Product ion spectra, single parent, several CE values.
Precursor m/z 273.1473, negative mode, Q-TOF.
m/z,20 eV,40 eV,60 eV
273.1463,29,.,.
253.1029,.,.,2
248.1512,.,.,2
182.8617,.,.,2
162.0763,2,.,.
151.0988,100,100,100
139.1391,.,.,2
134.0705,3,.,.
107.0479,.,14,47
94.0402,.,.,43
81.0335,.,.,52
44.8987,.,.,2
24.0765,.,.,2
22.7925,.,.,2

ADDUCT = [M-H]-
FRAGMENTS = 151.0988 C7H11N4-; 94.0402 C4H4N3-; 81.0335 C5H5O-
FORMULA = C13H18N6O
SMILES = Cn1cc(CC(=O)N2CCCCC2c2nc[nH]n2)cn1
